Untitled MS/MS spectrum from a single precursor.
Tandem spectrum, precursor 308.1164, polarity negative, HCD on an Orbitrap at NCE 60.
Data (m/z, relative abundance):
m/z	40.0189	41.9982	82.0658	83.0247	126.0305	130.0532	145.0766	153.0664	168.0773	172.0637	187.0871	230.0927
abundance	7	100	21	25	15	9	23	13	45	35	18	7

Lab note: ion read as [M+Cl]-, so M = 308.1164 - 34.9694 = 273.1470 Da.
There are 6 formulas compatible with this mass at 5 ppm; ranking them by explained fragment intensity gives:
C15H19N3O2 -2.7 ppm, 100%
C8H16FN9O +3.0 ppm, 77%
C10H20ClN7 +0.5 ppm, 9%
C7H21ClFN7O -3.7 ppm, 8%
C12H23ClF3N -0.4 ppm, 0%
For C15H19N3O2, m/z 126.0305 corresponds to C4H4N3O2-; C8H16FN9O offers no such fragment.
Result: C15H19N3O2 explains the most MS/MS signal at -2.7 ppm, RDBE 8.
What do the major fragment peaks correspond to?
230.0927 C12H12N3O2-, loss of C3H7Cl
168.0773 C7H10N3O2-, loss of C8H9Cl
153.0664 C7H9N2O2-, loss of C8H10ClN
126.0305 C4H4N3O2-, loss of C11H15Cl
83.0247 C3H3N2O-, loss of C12H16ClNO
41.9982 CNO-, loss of C14H19ClN2O; cyanate
40.0189 C2H2N-, loss of C13H17ClN2O2
Interpreted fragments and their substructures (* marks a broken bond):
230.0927 *n1c(=O)cc(NC(C)c2ccccc2)[nH]c1=O
168.0773 *Nc1cc(=O)n(C(C)C)c(=O)[nH]1
153.0664 *c1cc(=O)n(C(C)C)c(=O)[nH]1
126.0305 *Nc1cc(=O)n(*)c(=O)[nH]1
These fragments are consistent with Mavacamten, C15H19N3O2 (CC(Nc1cc(=O)n(C(C)C)c(=O)[nH]1)c1ccccc1).
